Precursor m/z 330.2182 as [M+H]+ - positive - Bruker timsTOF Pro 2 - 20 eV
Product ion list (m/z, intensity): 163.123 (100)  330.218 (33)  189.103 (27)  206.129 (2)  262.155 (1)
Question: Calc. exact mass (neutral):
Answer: 329.2103
Question: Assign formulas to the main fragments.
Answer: 189.103 C11H13N2O+, 163.123 C10H15N2+
Question: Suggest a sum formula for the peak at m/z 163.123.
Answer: C10H15N2+
Question: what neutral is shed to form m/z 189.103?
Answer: C8H15NO
Question: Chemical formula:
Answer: C19H27N3O2
Question: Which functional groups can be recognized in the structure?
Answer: urea, pyridine, pyrrolidine
Question: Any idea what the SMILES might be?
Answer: Cc1cccc(C2CCCN2C(=O)NC2CCOC(C3CC3)C2)n1
